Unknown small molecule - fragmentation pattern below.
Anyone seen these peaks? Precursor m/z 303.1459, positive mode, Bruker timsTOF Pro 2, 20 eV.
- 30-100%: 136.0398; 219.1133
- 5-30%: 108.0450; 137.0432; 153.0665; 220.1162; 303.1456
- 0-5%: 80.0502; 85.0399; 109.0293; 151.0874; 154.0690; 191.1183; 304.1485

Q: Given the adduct [M+H]+, what is the neutral mass? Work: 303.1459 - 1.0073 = 302.1386 Da.
A 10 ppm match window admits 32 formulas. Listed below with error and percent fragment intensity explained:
C12H19FN4O4 -1.4 ppm, 65%
C15H18N4O3 +2.4 ppm, 91%
C13H23N2O4P -3.0 ppm, 62%
C10H19ClN8O +5.3 ppm, 92%
C9H19N8O2P +5.8 ppm, 92%
Coverage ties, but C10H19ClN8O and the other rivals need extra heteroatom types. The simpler C15H18N4O3 is right (+2.4 ppm; RDBE 9).
Reading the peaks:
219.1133 C12H15N2O2+, loss of C3H4N2O
191.1183 C11H15N2O+, loss of C4H4N2O2
153.0665 C7H9N2O2+, loss of C8H10N2O
136.0398 C7H6NO2+, loss of C8H13N3O
108.0450 C6H6NO+, loss of C9H13N3O2
Q: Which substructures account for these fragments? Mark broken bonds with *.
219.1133 *C1CCCC1NC(=O)c1ocnc1C1CC1
153.0665 *NC(=O)c1ocnc1C1CC1
136.0398 *C(=O)c1ocnc1C1CC1
108.0450 *c1ocnc1C1CC1
Assigned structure O=C(NC1CCCC1Oc1cn[nH]c1)c1ocnc1C1CC1; molecular formula C15H18N4O3.
